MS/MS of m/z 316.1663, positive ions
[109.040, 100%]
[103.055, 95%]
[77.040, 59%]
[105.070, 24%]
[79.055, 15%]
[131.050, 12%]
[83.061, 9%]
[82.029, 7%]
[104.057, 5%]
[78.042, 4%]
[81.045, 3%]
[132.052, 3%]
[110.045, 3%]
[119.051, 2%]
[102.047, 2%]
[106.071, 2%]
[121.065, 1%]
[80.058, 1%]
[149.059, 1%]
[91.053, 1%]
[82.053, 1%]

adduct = [M+H]+
neutral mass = 315.1583
formula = C17H21N3O3
fragments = 109.040 C5H5N2O+, 105.070 C8H9+, 103.055 C8H7+, 79.055 C6H7+, 77.040 C6H5+
smiles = Cc1nn(C(C)C)cc1C(=O)NCCc1ccc(C(=O)O)cc1
name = 4-(2-{[3-methyl-1-(propan-2-yl)-1H-pyrazol-4-yl]formamido}ethyl)benzoic acid
instrument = Bruker timsTOF Pro 2
collision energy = 60 eV
ccs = 175.0
